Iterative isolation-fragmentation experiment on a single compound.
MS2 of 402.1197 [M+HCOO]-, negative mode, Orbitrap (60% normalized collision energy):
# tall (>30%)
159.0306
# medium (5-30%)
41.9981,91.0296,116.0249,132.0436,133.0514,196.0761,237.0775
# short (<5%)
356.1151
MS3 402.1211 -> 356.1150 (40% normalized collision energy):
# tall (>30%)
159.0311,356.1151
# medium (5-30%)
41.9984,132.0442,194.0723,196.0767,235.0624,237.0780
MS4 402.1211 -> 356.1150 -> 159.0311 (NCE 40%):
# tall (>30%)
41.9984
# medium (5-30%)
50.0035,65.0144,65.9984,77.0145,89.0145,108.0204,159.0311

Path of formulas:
C21H16N5O4- -(CH2O2)-> C20H14N5O2- -(C13H11NO)-> C7H3N4O-
Q: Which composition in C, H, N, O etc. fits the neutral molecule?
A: C20H15N5O2
Q: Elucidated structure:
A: O=C(Nc1ccccc1)c1cccc(C(=O)Nc2ccc3nncn3c2)c1
